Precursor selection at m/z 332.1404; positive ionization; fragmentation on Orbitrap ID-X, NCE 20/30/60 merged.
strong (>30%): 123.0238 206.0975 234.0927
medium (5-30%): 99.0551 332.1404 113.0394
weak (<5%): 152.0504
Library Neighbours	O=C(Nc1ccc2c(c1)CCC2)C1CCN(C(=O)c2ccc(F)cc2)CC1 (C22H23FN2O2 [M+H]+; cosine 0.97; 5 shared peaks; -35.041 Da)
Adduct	[M+H]+
Candidate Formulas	C14H23Cl2N5 (+0.2 ppm), C17H18FN3O3 (-0.3 ppm), C14H22ClF4NO (+1.6 ppm), C12H27ClFN3S2 (+3.7 ppm), C12H27ClNO5P (+4.8 ppm); 27 CHNOPSFCl formulas within 5 ppm
Formula	C17H18FN3O3
Fragments	234.0927 C13H13FNO2+; 206.0975 C12H13FNO+; 123.0238 C7H4FO+
Smiles	Cc1cc(NC(=O)C2CCN(C(=O)c3ccccc3F)CC2)no1
